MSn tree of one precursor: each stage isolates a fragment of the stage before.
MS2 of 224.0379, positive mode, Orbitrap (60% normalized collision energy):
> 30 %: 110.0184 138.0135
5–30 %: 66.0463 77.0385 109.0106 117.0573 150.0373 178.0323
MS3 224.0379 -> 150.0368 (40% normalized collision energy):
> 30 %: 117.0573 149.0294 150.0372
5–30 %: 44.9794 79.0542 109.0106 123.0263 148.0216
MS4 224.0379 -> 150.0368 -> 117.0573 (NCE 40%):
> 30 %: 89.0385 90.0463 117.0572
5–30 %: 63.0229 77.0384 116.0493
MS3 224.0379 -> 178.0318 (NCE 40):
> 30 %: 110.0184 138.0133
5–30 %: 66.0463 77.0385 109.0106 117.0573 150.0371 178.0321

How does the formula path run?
C10H10NO3S+ -(C2H2O3)-> C8H8NS+ -(HS)-> C8H7N+
C10H10NO3S+ -(CH2O2)-> C9H8NOS+
{"adduct": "[M+H]+", "formula": "C10H9NO3S", "smiles": "Cc1sc(CC(=O)O)nc1-c1ccco1"}
